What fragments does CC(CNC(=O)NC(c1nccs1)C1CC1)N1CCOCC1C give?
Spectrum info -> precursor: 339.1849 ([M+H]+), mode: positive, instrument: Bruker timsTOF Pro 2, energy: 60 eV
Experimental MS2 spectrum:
185.129 0.09 C9H17N2O2+;
145.041 0.06;
142.123 0.05 C8H16NO+;
140.033 0.06;
138.038 1.00 C7H8NS+;
136.022 0.67 C7H6NS+;
127.088 0.22 C6H11N2O+;
125.010 0.05;
123.014 0.99 C6H5NS+;
117.045 0.05;
111.027 0.07;
105.058 0.10;
102.092 0.14 C5H12NO+;
98.006 0.20 C4H4NS+;
84.081 0.14 C5H10N+;
84.045 0.11 C4H6NO+
